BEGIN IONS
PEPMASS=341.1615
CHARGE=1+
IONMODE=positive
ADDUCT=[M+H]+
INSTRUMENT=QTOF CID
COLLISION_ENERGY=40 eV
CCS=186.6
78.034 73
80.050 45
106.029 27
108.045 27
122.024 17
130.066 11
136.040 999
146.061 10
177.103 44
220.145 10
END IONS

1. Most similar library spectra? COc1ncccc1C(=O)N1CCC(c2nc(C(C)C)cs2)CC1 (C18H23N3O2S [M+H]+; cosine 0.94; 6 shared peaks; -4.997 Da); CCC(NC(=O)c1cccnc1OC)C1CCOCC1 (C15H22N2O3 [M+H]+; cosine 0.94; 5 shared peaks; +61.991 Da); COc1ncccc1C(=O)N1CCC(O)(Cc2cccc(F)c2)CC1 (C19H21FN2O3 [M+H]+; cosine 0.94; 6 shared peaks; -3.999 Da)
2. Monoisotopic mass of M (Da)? 340.1535
3. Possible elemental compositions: C18H20N4O3 (+2.0 ppm), C15H24N4O3S (-7.9 ppm), C11H25N4O6P (+9.0 ppm); 50 CHNOPSFCl formulas within 10 ppm
4. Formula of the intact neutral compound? C18H20N4O3
5. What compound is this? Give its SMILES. COc1ncccc1C(=O)NCC1CC(=O)N(C)C1c1cccnc1
6. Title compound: 2-methoxy-N-{[(2R,3S)-1-methyl-5-oxo-2-(pyridin-3-yl)pyrrolidin-3-yl]methyl}pyridine-3-carboxamide
